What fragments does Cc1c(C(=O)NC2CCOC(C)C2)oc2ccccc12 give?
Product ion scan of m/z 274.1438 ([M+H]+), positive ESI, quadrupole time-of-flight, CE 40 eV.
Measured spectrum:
mz = [77.038, 79.054, 81.070, 103.055, 105.070, 131.049, 159.045, 176.072];
intensity = [24, 31, 53, 115, 28, 33, 999, 65];
